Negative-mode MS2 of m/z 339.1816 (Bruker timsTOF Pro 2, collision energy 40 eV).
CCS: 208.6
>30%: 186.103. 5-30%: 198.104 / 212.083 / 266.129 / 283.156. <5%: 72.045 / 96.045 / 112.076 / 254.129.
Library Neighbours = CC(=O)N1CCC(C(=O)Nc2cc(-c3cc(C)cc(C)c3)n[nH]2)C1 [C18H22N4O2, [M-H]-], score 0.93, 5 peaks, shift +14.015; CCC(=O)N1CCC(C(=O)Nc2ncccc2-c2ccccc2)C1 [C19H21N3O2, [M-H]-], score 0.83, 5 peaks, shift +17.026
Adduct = [M-H]-
Neutral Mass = 340.1899
Formula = C19H24N4O2
Smiles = [nH]1nc(-c2cc(C)cc(C)c2)cc1NC(=O)C1CCN(C(=O)CC)C1
Name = N-[3-(3,5-dimethylphenyl)-1H-pyrazol-5-yl]-1-propanoylpyrrolidine-3-carboxamide
